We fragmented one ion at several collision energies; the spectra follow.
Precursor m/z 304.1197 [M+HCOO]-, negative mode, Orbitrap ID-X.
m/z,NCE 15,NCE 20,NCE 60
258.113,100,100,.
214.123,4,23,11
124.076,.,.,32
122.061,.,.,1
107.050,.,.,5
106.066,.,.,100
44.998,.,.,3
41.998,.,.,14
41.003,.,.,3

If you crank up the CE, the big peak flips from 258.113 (C15H16NO3-) to 106.066 (C7H8N-).
Formula	C15H17NO3
Smiles	Cc1ccc(NC(=O)C2C3CCCC32)cc1C(=O)O
